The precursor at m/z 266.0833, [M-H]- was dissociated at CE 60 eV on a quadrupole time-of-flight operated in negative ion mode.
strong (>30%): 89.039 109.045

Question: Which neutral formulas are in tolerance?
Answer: C11H16F3NOS (+0.4 ppm), C13H14FNO4 (-0.4 ppm), C7H18N5O2PS (-4.9 ppm); 23 CHNOPSFCl formulas within 10 ppm
Question: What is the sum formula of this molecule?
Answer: C13H14FNO4
Question: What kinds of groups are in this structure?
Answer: carboxylic acid; amide; benzene ring; morpholine; aryl fluoride
Question: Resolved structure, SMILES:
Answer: Cc1ccc(C(=O)N2CCOCC2C(=O)O)cc1F
